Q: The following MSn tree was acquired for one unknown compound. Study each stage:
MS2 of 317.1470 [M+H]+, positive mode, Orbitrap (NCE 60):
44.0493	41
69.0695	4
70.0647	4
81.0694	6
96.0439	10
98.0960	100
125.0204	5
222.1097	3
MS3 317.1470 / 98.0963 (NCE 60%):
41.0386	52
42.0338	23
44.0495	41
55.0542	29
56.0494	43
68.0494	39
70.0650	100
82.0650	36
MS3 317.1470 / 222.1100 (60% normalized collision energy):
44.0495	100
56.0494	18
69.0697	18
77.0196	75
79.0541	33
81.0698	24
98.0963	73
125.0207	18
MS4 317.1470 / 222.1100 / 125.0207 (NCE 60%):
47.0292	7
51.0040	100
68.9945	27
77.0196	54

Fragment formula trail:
C15H20F3N2O2+, minus C9H8F3NO2 gives C6H12N+
C15H20F3N2O2+, minus C5H5NO gives C10H15F3NO+, minus C6H11N gives C4H4F3O+
Formula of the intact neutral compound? C15H19F3N2O2
Structure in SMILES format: O=C(CCC(F)(F)F)N1CCCC(COc2ccncc2)C1
